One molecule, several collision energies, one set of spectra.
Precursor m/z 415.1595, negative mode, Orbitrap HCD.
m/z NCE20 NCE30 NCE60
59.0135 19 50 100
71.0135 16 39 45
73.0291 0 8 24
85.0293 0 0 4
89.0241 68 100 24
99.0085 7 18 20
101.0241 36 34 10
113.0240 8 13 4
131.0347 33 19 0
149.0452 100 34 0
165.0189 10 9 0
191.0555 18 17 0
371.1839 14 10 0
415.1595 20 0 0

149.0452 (C5H9O5-) rules the low-energy spectrum, and 59.0135 (C2H3O2-) rules the high-energy one.
Adduct: [M-H]-
Formula: C19H28O10
Name: Icariside D1
Smiles: OCC1(O)COC(OCC2OC(OCCc3ccccc3)C(O)C(O)C2O)C1O
